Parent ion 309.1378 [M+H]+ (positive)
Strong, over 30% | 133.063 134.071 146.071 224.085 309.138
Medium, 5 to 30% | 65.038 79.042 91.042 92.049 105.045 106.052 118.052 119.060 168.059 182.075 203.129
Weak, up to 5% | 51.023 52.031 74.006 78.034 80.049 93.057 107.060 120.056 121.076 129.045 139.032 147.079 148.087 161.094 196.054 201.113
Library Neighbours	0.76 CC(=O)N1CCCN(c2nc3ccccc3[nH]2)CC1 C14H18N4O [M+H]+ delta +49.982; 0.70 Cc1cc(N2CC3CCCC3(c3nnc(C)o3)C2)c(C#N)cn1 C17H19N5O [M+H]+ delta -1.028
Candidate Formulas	C14H20N4O2S (-0.6 ppm), C13H22ClFN2O3 (+0.7 ppm), C8H19F3N4O5 (-0.7 ppm), C15H26Cl2O2 (-1.5 ppm), C13H24O6S (+3.8 ppm); 15 CHNOPSFCl formulas within 5 ppm
Formula	C14H20N4O2S
Smiles	CCCS(=O)(=O)N1CCN(c2nc3ccccc3[nH]2)CC1
Instrument	Orbitrap ID-X, MSn scans merged into one pseudo-MS2
Collision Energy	stepped or merged NCE 20/40/45/60
